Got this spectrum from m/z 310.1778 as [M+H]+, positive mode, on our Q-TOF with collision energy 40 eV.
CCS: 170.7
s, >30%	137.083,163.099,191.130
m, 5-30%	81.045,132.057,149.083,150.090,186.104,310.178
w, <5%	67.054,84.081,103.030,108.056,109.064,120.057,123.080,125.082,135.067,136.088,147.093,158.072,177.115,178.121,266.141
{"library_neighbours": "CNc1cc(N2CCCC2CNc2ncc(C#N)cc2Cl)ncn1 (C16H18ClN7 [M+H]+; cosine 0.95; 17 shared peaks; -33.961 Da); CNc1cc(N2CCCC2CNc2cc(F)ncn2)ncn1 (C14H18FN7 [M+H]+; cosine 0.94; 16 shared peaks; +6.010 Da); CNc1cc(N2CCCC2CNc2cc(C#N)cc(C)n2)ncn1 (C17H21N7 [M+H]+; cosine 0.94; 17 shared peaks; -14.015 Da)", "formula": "C16H19N7", "fragments": "191.130 C10H15N4+, 163.099 C8H11N4+, 137.083 C6H9N4+", "groups": "nitrile, pyridine, pyrrolidine, pyrimidine", "smiles": "CNc1cc(N2CCCC2CNc2cccc(C#N)n2)ncn1"}
